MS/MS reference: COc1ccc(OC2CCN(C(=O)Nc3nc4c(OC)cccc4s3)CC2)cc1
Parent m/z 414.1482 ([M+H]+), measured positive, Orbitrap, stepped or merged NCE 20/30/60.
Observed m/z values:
56.049 5 C3H6N+
67.054 10 C5H7+
84.081 29 C5H10N+
92.026 3 C6H4O+
95.049 8 C6H7O+
109.065 7 C7H9O+
110.060 10 C6H8NO+
121.065 3 C8H9O+
123.044 5 C7H7O2+
125.060 5 C7H9O2+
135.080 5 C9H11O+
137.060 8 C8H9O2+
150.068 5 C9H10O2+
163.075 6 C10H11O2+
191.999 31 C8H4N2O2S+
206.081 4 C11H12NO3+
207.022 100 C9H7N2O2S+
208.133 89 C12H18NO2+
234.113 18 C13H16NO3+
414.149 7 C21H24N3O4S+
